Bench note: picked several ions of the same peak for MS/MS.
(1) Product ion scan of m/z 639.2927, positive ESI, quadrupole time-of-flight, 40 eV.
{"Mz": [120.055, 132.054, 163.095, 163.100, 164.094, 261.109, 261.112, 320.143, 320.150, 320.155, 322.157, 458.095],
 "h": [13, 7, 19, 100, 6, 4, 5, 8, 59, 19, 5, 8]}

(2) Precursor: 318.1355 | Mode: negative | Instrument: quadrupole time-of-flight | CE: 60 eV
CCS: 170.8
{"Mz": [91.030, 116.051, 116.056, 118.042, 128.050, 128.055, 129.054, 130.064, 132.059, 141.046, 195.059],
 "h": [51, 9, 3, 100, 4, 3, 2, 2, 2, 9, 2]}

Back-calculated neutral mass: 319.1427 from 639.2927 as [2M+H]+, 319.1428 from 318.1355 as [M-H]-.
1. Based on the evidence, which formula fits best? C18H17N5O
2. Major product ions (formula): from the [M-H]- precursor, 141.046 C9H5N2-, 128.050 C9H6N-, 118.042 C6H4N3-, 116.051 C8H6N-
3. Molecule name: 2-(1H-indol-3-yl)-N-methyl-N-({[1,2,4]triazolo[4,3-a]pyridin-3-yl}methyl)acetamide
4. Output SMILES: c1cccn2c(CN(C)C(=O)Cc3c[nH]c4ccccc34)nnc12
